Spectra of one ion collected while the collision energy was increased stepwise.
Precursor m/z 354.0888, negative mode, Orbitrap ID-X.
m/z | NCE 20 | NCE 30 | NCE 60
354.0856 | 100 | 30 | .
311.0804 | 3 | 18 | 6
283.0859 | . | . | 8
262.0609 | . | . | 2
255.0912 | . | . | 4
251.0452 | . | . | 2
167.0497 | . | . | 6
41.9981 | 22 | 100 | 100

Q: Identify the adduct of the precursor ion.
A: [M-H]-
Q: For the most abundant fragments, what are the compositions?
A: 41.9981 CNO-
Q: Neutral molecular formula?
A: C21H13N3O3
Q: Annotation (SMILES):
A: O=c1c2ccccc2nc2n1-c1c(O)cccc1C(=O)Nc1ccccc1-2
Q: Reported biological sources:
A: Malbranchea circinata
